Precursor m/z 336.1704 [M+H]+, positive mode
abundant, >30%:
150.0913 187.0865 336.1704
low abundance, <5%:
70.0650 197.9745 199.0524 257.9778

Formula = C20H21N3O2
Precursor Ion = C20H22N3O2+
Smiles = CCOc1ccc(N2CC(c3nc4ccc(C)cc4[nH]3)CC2=O)cc1
Instrument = Orbitrap ID-X
Collision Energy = NCE 20
